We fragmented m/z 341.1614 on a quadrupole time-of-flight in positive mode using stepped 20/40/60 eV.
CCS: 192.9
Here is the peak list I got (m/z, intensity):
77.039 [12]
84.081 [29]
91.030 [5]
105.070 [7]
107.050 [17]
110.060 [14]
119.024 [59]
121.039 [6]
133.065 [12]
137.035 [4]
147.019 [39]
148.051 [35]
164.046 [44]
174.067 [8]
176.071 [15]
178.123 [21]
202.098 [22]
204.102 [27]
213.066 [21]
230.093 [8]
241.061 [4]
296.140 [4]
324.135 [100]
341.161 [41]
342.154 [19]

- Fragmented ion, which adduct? [M+H]+
- Enter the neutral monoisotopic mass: 340.1535
- Elemental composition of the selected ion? C18H21N4O3+
- Assigned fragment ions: 324.135 C18H18N3O3+, 164.046 C7H6N3O2+, 119.024 C6H3N2O+
- The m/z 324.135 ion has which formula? C18H18N3O3+
- State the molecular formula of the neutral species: C18H20N4O3
- Structure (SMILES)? NC(=O)c1ccc(NC(=O)N2CCC(Oc3ccccc3)CC2)cn1
- Substance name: 5-[(4-phenoxypiperidine-1-carbonyl)amino]pyridine-2-carboxamide
